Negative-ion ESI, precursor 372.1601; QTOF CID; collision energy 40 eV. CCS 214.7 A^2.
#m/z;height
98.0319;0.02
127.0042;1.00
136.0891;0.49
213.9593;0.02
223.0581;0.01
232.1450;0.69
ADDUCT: [M-H]-
FORMULA: C19H24ClN5O
NAME: N-{3-[1-(3-chloropyridin-4-yl)piperidin-3-yl]-1H-pyrazol-4-yl}cyclopentanecarboxamide
SMILES: O=C(Nc1c[nH]nc1C1CCCN(c2ccncc2Cl)C1)C1CCCC1
